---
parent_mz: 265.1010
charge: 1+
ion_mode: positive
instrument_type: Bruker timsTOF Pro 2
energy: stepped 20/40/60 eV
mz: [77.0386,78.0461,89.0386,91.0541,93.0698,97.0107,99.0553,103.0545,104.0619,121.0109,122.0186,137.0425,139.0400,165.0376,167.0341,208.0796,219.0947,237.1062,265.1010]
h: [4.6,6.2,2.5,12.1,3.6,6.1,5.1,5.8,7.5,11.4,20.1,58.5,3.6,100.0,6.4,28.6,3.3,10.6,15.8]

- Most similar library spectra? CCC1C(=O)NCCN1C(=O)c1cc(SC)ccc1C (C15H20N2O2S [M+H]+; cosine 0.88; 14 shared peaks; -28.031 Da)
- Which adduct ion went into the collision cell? [M+H]+
- Neutral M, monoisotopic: 264.0932
- Elemental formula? C13H16N2O2S
- Are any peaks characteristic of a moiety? 77.0386 = phenyl
- SMILES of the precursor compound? CSc1ccc(C)c(C(=O)N2CCNC(=O)C2)c1
